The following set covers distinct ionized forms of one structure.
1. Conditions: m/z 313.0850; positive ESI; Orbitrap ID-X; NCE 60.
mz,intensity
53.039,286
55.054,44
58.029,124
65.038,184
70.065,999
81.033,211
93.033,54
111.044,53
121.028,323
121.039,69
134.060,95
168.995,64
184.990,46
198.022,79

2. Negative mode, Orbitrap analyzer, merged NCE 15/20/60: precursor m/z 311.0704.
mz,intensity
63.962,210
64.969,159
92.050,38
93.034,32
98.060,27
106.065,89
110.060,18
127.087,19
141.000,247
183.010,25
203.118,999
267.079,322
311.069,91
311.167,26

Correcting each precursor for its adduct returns 312.0777 from 313.0850 as [M+H]+, 312.0777 from 311.0704 as [M-H]-.
formula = C13H16N2O5S
fragments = from the [M-H]- precursor, 267.079 C12H15N2O3S-, 141.000 C6H5O2S-, 92.050 C6H6N-, 64.969 HO2S-, 63.962 O2S-
smiles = CNC(=O)C1CCCN1S(=O)(=O)c1ccccc1C(=O)O
